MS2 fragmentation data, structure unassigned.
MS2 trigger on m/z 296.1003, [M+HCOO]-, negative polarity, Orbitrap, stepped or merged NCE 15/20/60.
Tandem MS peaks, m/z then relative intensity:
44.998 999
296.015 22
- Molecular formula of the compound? C10H13N5O3
- Index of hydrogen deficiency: 7
- Biosynthetic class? Carbohydrates; Nucleosides; Purine nucleos(t)ides
- Candidate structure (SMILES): Nc1ncnc2c1ncn2C1CC(O)C(CO)O1
- What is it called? 2'-deoxyadenosine
- Known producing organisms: Homo sapiens, Escherichia coli, Ctenodiscus crispatus
